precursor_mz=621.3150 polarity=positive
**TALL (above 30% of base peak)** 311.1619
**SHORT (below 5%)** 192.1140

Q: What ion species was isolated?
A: [2M+H]+
Q: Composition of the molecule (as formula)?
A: C16H18N6O
Q: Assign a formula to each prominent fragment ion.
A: 311.1619 C16H19N6O+
Q: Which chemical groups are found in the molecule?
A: methoxy; nitrile; pyridine; pyrrolidine; pyrimidine
Q: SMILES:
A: COC1CC(CNc2cccnc2C#N)N(c2ccncn2)C1
Q: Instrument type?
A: Bruker timsTOF Pro 2
Q: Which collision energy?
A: 40 eV
